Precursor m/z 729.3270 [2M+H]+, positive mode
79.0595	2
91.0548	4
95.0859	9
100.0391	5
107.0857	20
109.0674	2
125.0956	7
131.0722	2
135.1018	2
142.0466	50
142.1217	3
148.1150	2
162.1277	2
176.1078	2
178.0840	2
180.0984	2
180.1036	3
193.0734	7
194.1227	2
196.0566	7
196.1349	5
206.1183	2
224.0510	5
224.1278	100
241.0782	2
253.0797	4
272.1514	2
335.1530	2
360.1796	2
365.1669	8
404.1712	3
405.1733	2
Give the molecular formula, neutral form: C19H22F2N2O3. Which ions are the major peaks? 365.1669 C19H23F2N2O3+, 224.1278 C12H18NO3+, 142.0466 C7H6F2N+, 107.0857 C8H11+, 95.0859 C7H11+. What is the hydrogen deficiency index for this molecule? 9. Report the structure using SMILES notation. c1(F)cc(F)cc(N2CC(C(=O)N3CC(C4CCOCC4)C3)CC2=O)c1. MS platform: Bruker timsTOF Pro 2. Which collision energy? 60 eV. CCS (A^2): 264.8.
